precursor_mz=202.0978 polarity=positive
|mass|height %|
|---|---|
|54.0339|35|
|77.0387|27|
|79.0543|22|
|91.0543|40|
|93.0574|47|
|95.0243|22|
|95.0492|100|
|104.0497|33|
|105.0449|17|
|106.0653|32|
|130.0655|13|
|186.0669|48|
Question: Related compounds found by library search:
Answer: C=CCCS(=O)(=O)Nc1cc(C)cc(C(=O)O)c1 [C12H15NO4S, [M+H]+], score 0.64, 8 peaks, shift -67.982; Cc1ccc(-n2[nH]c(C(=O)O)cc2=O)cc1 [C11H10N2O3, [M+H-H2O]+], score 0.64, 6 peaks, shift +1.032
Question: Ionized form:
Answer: [M]+
Question: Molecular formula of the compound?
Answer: C11H12N3O+
Question: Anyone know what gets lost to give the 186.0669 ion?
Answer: CH4
Question: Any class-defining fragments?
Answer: 77.0387 = phenyl
Question: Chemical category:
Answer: Organoheterocyclic compounds > Diazines > Pyridazines and derivatives
Question: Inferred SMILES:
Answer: COc1cc(N)cn[n+]1-c1ccccc1
Question: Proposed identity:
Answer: amezinium
Question: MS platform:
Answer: Orbitrap ID-X
Question: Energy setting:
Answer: 60% (normalized)
